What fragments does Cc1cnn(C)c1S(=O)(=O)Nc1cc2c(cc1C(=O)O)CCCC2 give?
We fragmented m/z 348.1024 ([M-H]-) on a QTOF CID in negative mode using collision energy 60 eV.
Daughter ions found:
- LARGE (above 30% of base peak): 146.0980 [C10H12N-]
- MEDIUM (5-30%): 224.1199, 145.0899 [C10H11N-], 144.0821 [C10H10N-], 118.0664 [C8H8N-], 95.0618 [C5H7N2-]
- SMALL (below 5%): 174.0340 [C5H8N3O2S-], 96.0329
Ion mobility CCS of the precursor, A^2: 177.2
